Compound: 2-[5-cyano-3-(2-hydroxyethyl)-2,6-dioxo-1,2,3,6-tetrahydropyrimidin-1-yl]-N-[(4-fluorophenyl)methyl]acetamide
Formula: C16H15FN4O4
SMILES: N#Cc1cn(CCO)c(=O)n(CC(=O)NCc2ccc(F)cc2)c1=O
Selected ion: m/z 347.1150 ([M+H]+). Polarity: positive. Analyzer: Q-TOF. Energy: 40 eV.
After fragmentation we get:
<pre>
(83.030,63)
(107.025,31)
(109.046,999) C7H6F+
(121.041,49)
(151.051,47)
(164.046,30) C7H6N3O2+
(165.031,47)
(194.056,100) C8H8N3O3+
</pre>
